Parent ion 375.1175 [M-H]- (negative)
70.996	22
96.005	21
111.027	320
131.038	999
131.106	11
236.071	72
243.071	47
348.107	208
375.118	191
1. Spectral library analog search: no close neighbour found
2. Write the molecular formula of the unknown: C22H20N2O2S
3. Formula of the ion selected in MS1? C22H19N2O2S-
4. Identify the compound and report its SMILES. Cc1cc(C(=O)Nc2ccccc2COc2ccc(CC#N)cc2)sc1C
5. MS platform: Bruker timsTOF Pro 2
6. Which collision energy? stepped 20/40/60 eV
7. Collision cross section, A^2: 203.3
